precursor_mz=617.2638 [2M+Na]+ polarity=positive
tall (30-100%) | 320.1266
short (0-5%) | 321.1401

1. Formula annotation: C18H19NO3
2. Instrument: Bruker timsTOF Pro 2
3. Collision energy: 20/40/60 eV combined
4. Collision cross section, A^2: 260.5
